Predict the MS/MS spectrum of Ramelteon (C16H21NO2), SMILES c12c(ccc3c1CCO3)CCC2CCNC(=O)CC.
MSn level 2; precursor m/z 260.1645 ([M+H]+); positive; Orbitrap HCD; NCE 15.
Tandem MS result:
strong (>30%): 204.138 [C13H18NO+] 260.164 [C16H22NO2+]
medium (5-30%): 187.112 [C13H15O+]
weak (<5%): 159.080 [C11H11O+] 161.096 [C11H13O+]
